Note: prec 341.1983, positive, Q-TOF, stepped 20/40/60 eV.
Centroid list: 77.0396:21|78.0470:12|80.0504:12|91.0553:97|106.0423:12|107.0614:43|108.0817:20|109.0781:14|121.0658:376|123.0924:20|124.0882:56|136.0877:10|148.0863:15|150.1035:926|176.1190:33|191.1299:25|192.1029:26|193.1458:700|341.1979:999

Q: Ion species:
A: [M+H]+
Q: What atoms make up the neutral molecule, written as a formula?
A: C19H24N4O2
Q: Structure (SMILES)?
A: COc1cccc(CC(=O)N2CCN(c3ncc(C)c(C)n3)CC2)c1
